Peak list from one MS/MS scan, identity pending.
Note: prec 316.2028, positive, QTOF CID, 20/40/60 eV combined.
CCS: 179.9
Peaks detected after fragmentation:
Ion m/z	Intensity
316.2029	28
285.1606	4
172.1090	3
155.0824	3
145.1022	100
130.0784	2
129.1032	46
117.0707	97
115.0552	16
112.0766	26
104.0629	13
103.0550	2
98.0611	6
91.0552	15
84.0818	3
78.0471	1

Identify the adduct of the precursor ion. [M+H]+. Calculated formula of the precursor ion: C18H26N3O2+. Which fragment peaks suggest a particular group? 91.0552 = benzyl/tropylium, 84.0818 = tetrahydropyridinium (piperidine type). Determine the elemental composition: C18H25N3O2. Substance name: 1-[(4-cyclobutylphenyl)methyl]-3-(1-methyl-6-oxopiperidin-3-yl)urea. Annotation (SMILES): CN1CC(NC(=O)NCc2ccc(C3CCC3)cc2)CCC1=O.
